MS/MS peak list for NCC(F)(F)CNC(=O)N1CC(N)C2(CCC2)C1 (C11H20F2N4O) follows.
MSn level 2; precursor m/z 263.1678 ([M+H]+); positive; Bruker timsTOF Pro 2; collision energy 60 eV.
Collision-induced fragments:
Dominant: m/z 77.039 [C6H5+]; 79.055 [C6H7+]; 81.070 [C6H9+]; 85.040 [C3H5N2O+]; 91.055; 110.097 [C7H12N+]
Intermediate: m/z 68.050 [C4H6N+]; 69.058 [C4H7N+]; 80.050 [C5H6N+]; 82.066 [C5H8N+]; 93.070 [C7H9+]; 94.047 [C3H6F2N+]; 94.066; 95.074; 96.082 [C6H10N+]
Minor: m/z 67.042 [C4H5N+]; 67.054 [C5H7+]; 82.029 [C4H4NO+]; 108.045 [C6H6NO+]; 108.081 [C7H10N+]
Ion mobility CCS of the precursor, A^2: 162.5
